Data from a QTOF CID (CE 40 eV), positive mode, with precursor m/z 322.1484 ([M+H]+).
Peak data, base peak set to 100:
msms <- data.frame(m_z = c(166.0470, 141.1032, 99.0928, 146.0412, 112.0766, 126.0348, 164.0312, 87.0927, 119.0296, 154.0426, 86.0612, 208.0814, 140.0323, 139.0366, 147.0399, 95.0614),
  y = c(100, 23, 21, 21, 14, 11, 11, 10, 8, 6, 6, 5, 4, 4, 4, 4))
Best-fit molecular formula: C15H17F2N5O. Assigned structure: c1c(CN2CCN(C(C)=O)CC2)nnn1-c1ccc(F)c(F)c1.
